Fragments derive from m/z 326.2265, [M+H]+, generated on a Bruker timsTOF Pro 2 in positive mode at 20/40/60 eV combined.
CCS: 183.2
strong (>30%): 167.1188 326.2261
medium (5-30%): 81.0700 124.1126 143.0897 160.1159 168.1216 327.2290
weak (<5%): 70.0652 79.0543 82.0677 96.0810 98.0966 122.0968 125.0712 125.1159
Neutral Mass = 325.2188
Precursor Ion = C17H32N3OS+
Fragments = 167.1188 C9H15N2O+, 160.1159 C8H18NS+, 143.0897 C8H15S+, 124.1126 C8H14N+, 122.0968 C8H12N+, 96.0810 C6H10N+, 81.0700 C6H9+, 79.0543 C6H7+
Formula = C17H31N3OS
Rdbe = 4
Groups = tertiary amine; urea; thioether; piperidine
Name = 1-(1-cyclopropylpiperidin-4-yl)-3-[2-(ethylsulfanyl)cyclohexyl]urea
Smiles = CCSC1CCCCC1NC(=O)NC1CCN(C2CC2)CC1
